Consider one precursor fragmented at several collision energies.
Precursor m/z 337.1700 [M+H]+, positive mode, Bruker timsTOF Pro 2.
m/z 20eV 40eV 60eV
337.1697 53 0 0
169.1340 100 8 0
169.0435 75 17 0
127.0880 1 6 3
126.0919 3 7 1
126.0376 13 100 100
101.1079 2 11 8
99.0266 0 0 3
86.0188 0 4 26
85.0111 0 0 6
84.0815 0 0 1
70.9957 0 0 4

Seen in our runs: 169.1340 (C9H17N2O+) tops the low-energy scan, 126.0376 (C6H8NS+) tops the high-energy scan.
FRAGMENTS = 169.1340 C9H17N2O+; 169.0435 C7H9N2OS+; 126.0376 C6H8NS+; 101.1079 C5H13N2+
FORMULA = C16H24N4O2S
SMILES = Cc1nc(CNC(=O)N2CCCN(C(=O)C3CC3)CC2)sc1C
NAME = 4-cyclopropanecarbonyl-N-[(4,5-dimethyl-1,3-thiazol-2-yl)methyl]-1,4-diazepane-1-carboxamide
